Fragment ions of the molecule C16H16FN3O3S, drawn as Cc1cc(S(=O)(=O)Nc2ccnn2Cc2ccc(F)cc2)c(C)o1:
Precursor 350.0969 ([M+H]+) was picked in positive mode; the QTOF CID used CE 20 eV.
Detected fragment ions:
strong (>30%): 109.046
medium (5-30%): 203.087 286.136 350.098 177.090 96.056 268.125
weak (<5%): 190.078 84.056 191.085
